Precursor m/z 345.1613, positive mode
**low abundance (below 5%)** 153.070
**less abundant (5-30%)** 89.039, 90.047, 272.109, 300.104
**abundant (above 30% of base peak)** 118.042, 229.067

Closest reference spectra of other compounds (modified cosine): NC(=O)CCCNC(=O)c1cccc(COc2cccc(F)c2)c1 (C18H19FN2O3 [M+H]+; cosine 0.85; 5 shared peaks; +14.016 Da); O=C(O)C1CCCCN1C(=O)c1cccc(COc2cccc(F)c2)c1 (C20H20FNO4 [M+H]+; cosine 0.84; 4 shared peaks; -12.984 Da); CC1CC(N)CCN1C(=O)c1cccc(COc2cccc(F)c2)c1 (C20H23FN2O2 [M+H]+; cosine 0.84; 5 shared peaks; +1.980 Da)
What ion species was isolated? [M+H]+
Formula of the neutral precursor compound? C19H21FN2O3
Equivalents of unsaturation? 10
Substructures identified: amide; benzene ring; aryl fluoride
Annotation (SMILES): CC(NC(=O)c1cccc(COc2cccc(F)c2)c1)C(=O)N(C)C
Which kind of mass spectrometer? Bruker timsTOF Pro 2
Which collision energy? 20/40/60 eV combined
CCS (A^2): 249.9
